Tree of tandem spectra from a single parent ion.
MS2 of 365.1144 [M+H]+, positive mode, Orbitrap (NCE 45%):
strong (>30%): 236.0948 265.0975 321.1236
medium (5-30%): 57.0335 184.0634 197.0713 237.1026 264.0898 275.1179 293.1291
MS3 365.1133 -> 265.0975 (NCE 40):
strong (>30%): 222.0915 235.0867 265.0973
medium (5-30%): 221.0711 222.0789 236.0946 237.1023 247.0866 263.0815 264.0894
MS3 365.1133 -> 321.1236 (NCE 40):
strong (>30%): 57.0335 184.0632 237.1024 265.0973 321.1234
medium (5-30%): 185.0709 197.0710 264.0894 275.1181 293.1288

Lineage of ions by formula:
C20H17N2O5+ -(C4H4O3)-> C16H13N2O2+
C20H17N2O5+ -(CO2)-> C19H17N2O3+
1. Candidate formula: C20H16N2O5
2. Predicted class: Alkaloids and derivatives / Camptothecins
3. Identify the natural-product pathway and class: Alkaloids; Tryptophan alkaloids
4. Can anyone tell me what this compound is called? 10-Hydroxycamptothecin
5. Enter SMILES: CCC1(O)C(=O)OCc2c1cc1n(c2=O)Cc2cc3cc(O)ccc3nc2-1
